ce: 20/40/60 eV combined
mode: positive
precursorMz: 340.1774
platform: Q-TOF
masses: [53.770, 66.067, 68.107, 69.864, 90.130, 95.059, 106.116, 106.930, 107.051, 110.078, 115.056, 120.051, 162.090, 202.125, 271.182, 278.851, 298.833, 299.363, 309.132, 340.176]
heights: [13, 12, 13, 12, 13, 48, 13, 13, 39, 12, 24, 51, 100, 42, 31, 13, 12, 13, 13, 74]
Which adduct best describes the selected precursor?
[M+H]+
Candidate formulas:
C15H30FNO2S2 (-0.2 ppm), C18H21N5O2 (+1.8 ppm), C12H26ClN5O4 (+8.2 ppm), C15H31ClNO3P (-8.5 ppm); 33 CHNOPSFCl formulas within 10 ppm
Suggest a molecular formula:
C18H21N5O2
Annotated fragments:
162.090 C10H12NO+, 115.056 C9H7+, 95.059 C5H7N2+
Structure, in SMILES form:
Cc1nccn1Cc1nc(-c2cccc(CN3CCOCC3)c2)no1
Record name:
4-[(3-{5-[(2-methyl-1H-imidazol-1-yl)methyl]-1,2,4-oxadiazol-3-yl}phenyl)methyl]morpholine
